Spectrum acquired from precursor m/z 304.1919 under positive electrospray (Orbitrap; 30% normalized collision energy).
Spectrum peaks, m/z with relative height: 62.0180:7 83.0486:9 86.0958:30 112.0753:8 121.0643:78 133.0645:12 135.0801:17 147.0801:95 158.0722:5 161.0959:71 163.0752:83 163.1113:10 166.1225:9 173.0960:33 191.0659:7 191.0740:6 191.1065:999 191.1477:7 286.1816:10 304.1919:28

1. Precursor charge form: [M+H]+
2. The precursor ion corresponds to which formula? C18H26NO3+
3. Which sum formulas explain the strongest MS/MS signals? 191.1065 C12H15O2+, 163.0752 C10H11O2+, 161.0959 C11H13O+, 147.0801 C10H11O+, 121.0643 C8H9O+
4. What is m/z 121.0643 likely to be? C8H9O+
5. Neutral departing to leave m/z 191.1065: C6H11NO
6. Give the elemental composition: C18H25NO3
7. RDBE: 7
8. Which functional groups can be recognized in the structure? amide, methoxy, benzene ring, piperidine
9. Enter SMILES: COc1ccc(C2(C(=O)N3CCCCC3)CCOCC2)cc1
10. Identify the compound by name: [4-(4-methoxyphenyl)oxan-4-yl]-piperidin-1-ylmethanone
